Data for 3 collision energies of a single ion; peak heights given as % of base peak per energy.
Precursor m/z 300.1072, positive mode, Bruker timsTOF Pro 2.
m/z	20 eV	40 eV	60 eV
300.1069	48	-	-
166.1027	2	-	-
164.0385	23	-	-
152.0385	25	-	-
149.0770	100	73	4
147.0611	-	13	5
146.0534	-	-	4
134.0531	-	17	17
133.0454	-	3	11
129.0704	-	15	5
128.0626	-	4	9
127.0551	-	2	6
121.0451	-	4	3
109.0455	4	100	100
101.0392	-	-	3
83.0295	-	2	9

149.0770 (C10H10F+) dominates at low energy and 109.0455 (C7H6F+) at high energy.
- Ionization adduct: [M+H]+
- Interpreted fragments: 164.0385 C5H10NO3S+; 152.0385 C4H10NO3S+; 149.0770 C10H10F+; 147.0611 C10H8F+; 134.0531 C9H7F+; 133.0454 C9H6F+; 129.0704 C10H9+; 109.0455 C7H6F+
- What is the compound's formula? C14H18FNO3S
- Structure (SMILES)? O=S(=O)(CC)CC(=O)N1CCCC1c1cccc(F)c1
